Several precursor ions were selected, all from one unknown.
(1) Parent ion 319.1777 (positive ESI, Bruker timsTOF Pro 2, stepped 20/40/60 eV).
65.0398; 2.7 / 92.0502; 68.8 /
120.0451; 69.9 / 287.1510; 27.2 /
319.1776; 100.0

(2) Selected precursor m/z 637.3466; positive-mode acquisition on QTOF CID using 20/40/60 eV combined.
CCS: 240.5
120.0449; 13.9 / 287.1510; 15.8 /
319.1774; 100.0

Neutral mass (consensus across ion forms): 318.1704 from 319.1777 as [M+H]+; 318.1697 from 637.3466 as [2M+H]+
{"formula": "C16H22N4O3", "fragments": "from the [2M+H]+ precursor, 319.1774 C16H23N4O3+; 287.1510 C15H19N4O2+; 120.0449 C7H6NO+", "smiles": "C1(=O)NC2CN(C(=O)c3cccnc3C)CCC2N1CCOC"}
